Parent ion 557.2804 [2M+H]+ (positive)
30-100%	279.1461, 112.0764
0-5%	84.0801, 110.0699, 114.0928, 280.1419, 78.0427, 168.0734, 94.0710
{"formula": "C13H18N4O3", "fragments": "279.1461 C13H19N4O3+, 112.0764 C6H10NO+, 84.0801 C5H10N+", "smiles": "COc1ncc(NC(=O)C2CCNCC2)cc1C(N)=O", "instrument": "Bruker timsTOF Pro 2", "collision_energy": "stepped 20/40/60 eV"}
